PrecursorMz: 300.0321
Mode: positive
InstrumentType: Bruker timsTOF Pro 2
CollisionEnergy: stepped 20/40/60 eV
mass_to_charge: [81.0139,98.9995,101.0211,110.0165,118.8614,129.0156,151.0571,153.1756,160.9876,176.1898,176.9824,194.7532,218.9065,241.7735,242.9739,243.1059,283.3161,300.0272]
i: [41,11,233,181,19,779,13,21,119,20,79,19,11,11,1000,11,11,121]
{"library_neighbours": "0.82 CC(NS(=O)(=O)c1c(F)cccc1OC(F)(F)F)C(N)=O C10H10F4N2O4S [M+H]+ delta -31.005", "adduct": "[M+H-H2O]+", "neutral_mass": "317.0345", "formula": "C10H11F4NO4S", "smiles": "CC(O)CNS(=O)(=O)c1c(F)cccc1OC(F)(F)F"}
